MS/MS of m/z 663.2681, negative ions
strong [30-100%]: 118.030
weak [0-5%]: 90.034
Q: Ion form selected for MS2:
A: [2M-H]-
Q: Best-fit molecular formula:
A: C17H20N2O5
Q: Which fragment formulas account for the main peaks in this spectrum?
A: 118.030 C7H4NO-
Q: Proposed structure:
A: CC(Oc1ccccc1C#N)C(=O)N(CC(=O)O)C1CCOCC1
Q: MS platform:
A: Bruker timsTOF Pro 2
Q: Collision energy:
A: 60 eV
Q: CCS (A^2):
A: 258.0
